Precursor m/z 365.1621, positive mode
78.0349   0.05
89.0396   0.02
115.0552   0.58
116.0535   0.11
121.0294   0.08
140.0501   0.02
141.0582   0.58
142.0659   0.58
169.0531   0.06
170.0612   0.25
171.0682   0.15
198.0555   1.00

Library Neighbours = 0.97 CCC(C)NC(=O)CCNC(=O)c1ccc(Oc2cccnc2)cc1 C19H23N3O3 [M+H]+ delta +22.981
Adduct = [M+H]+
Formula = C20H20N4O3
Fragments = 198.0555 C12H8NO2+; 170.0612 C11H8NO+; 142.0659 C10H8N+; 141.0582 C10H7N+; 121.0294 C7H5O2+
Smiles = O=C(c1ccc(Oc2cccnc2)cc1)N1CCCCCC1c1ncon1
Instrument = Bruker timsTOF Pro 2
Collision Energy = 60 eV
Ccs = 189.6
